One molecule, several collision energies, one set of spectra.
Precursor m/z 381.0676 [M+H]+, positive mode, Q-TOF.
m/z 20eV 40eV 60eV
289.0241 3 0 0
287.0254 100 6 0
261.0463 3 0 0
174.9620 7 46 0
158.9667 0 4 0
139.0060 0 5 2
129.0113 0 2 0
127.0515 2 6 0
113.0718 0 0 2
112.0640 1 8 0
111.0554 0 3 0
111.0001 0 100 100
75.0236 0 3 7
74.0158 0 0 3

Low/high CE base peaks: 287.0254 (C11H12ClN2O3S+) / 111.0001 (C6H4Cl+).
FORMULA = C17H17ClN2O4S
SMILES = O=C(Oc1ccccc1)N1CCN(S(=O)(=O)c2cccc(Cl)c2)CC1
